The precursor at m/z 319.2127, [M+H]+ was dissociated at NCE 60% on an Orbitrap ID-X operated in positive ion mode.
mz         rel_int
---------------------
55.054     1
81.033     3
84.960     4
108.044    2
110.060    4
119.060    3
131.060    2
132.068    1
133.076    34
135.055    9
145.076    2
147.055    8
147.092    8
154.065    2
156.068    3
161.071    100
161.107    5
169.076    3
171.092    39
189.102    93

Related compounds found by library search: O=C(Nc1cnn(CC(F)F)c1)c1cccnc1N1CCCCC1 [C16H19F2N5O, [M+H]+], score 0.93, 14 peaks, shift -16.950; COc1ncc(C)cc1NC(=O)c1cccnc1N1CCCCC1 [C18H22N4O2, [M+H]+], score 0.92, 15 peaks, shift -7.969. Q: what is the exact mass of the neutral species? 318.2056. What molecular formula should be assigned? C17H26N4O2. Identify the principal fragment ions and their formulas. 189.102 C11H13N2O+, 171.092 C11H11N2+, 161.071 C9H9N2O+. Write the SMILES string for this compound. O=C(c1cccnc1N1CCCCC1)N1CCN(CCO)CC1. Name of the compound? 2-(4-{[2-(1-piperidinyl)-3-pyridinyl]carbonyl}-1-piperazinyl)ethanol.
